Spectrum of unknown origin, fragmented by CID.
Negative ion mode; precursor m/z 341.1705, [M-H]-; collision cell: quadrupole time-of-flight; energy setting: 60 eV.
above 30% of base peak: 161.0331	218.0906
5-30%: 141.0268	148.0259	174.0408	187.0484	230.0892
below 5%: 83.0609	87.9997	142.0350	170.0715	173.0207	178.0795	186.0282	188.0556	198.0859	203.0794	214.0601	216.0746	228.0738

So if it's [M-H]-, the molecule itself is 341.1705 + 1.0073 = 342.1778 Da.
Elemental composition C15H21F3N6 (-0.6 ppm, RDBE 7), picked from 46 formulas within 10 ppm.
Fragment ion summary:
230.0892 C10H11F3N3-, loss of C5H9N3
218.0906 C9H11F3N3-, loss of C6H9N3
187.0484 C8H6F3N2-, loss of C7H14N4
174.0408 C7H5F3N2-, loss of C8H15N4
161.0331 C6H4F3N2-, loss of C9H16N4
148.0259 C5H3F3N2-, loss of C10H17N4
141.0268 C6H3F2N2-, loss of C9H17FN4
Annotated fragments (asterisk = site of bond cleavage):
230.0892 *CN1CCCC(c2ncc(C(F)(F)F)[nH]2)C1
218.0906 *N1CCCC(c2ncc(C(F)(F)F)[nH]2)C1
148.0259 *C(*)c1ncc(C(F)(F)F)[nH]1
What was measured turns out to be CC(C)n1ncnc1CN1CCCC(c2ncc(C(F)(F)F)[nH]2)C1, i.e. C15H21F3N6.
